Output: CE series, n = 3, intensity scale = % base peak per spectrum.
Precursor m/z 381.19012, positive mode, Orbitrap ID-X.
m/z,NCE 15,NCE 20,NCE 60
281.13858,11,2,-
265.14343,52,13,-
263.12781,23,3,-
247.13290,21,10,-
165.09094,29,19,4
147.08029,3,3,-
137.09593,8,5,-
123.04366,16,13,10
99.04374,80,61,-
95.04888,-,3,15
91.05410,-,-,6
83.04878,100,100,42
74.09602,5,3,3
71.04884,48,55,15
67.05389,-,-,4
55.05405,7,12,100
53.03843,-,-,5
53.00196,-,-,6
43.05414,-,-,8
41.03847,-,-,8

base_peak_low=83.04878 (C5H7O+); base_peak_high=55.05405 (C4H7+)
- Precursor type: [M+H]+
- Top-ranked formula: C20H28O7
- Class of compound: Lipids and lipid-like molecules > Prenol lipids > Monoterpenoids
- Molecular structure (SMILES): CC=C(C)C(=O)OC1C=C(CO)C(=O)C(OC(=O)C(C)=CCO)C1C(C)C
- It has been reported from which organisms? Sphaeranthus confertifolius
